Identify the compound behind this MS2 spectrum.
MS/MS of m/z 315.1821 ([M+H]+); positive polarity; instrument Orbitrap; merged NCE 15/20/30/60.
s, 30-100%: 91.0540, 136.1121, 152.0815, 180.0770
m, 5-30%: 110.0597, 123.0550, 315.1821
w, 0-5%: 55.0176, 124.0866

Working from [M+H]+: M = 315.1821 - 1.0073 = 314.1748 Da.
The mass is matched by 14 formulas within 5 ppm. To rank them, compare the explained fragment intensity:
C17H22N4O2 +1.7 ppm, 100%
C14H23FN4O3 -1.9 ppm, 100%
C10H22N10S -0.4 ppm, 62%
C15H27N2O3P -3.5 ppm, 42%
Rather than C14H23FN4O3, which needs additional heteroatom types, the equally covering C17H22N4O2 is selected (+1.7 ppm, RDBE 9).
How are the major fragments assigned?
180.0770 C8H10N3O2+, loss of C9H13N
152.0815 C7H10N3O+, loss of C10H13NO
136.1121 C9H14N+, loss of C8H9N3O2
123.0550 C6H7N2O+, loss of C11H16N2O
91.0540 C7H7+, loss of C10H16N4O2; benzyl/tropylium
55.0176 C3H3O+, loss of C14H20N4O
Fragments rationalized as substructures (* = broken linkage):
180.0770 *C(=O)Cn1c(N)nc(CC)cc1=O
152.0815 *Cn1c(N)nc(CC)cc1=O
136.1121 *N(CC)Cc1ccccc1
123.0550 *c1nc(CC)cc(=O)n1*
Structure: C(C)c1cc(=O)n(CC(=O)N(CC)Cc2ccccc2)c(N)n1 (C17H22N4O2).
